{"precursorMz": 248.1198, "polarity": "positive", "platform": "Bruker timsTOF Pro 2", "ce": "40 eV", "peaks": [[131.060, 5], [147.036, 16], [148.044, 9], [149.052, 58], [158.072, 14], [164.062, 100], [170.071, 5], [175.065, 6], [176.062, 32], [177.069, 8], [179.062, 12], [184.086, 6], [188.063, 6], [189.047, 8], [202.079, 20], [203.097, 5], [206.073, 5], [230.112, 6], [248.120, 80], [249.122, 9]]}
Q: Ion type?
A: [M+H]+
Q: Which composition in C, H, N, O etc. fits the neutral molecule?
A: C13H14FN3O
Q: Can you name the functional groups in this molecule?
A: alcohol, benzene ring, piperidine, pyrimidine, aryl fluoride
Q: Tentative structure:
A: OC1CCCN(c2ncnc3cccc(F)c23)C1
